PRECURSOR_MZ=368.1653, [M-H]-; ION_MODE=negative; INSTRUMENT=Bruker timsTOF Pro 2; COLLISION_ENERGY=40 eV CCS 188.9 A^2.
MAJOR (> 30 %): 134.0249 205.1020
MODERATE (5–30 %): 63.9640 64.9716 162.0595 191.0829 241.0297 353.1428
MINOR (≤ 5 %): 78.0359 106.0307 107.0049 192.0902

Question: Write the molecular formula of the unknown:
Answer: C17H27N3O4S
Question: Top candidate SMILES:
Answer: CCN(CC(=O)Nc1ccc(OC)cc1)S(=O)(=O)N1CCCCCC1
